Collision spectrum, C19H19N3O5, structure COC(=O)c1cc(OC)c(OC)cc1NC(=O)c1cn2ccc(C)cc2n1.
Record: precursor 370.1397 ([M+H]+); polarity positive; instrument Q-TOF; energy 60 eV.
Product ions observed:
<m_z>77.0385 79.0542 104.0497 131.0607 159.0560 190.0143 266.0926 294.0873 322.0830</m_z>
<ab>20 5 30 66 100 5 10 28 17</ab>
<label>"C6H5+" "" "C7H6N+" "C8H7N2+" "C9H7N2O+" "" "C15H12N3O2+" "C16H12N3O3+" "C17H12N3O4+"</label>
Collision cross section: 193.2
